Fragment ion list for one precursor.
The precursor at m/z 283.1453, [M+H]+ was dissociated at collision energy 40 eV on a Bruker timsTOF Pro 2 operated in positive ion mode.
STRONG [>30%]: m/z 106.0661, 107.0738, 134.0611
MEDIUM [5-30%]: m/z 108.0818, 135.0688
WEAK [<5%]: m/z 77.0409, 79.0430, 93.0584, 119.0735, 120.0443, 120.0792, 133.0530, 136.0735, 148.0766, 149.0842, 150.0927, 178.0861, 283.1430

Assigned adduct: [M+H]+. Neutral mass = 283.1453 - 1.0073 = 282.1380 Da.
Accurate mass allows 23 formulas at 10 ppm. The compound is C17H18N2O2 (+4.2 ppm, 10 rings plus double bonds).
Fragment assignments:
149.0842 C9H11NO+, loss of C8H8NO
135.0688 C8H9NO+, loss of C9H10NO
134.0611 C8H8NO+, loss of C9H11NO
119.0735 C8H9N+, loss of C9H10NO2
108.0818 C7H10N+, loss of C10H9NO2
107.0738 C7H9N+, loss of C10H10NO2
106.0661 C7H8N+, loss of C10H11NO2
79.0430 C5H5N+, loss of C12H14NO2
The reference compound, COc1ccc2c(c1)CCN2C(=O)C(C)c1cccnc1, has the formula C17H18N2O2.
Any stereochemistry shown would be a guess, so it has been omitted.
